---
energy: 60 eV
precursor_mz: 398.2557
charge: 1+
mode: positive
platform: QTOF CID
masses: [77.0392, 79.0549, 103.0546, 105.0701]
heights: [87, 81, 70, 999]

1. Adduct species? [M+H]+
2. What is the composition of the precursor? C22H32N5O2+
3. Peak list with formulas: 105.0701 C8H9+, 103.0546 C8H7+, 79.0549 C6H7+, 77.0392 C6H5+
4. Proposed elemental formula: C22H31N5O2
5. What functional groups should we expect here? tertiary amine, urea, benzene ring, piperidine
6. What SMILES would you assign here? C1CN(Cc2ccccc2C)CCC1NC(=O)N1CCC(c2nc(C)no2)CC1
7. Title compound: 4-(3-methyl-1,2,4-oxadiazol-5-yl)-N-{1-[(2-methylphenyl)methyl]piperidin-4-yl}piperidine-1-carboxamide
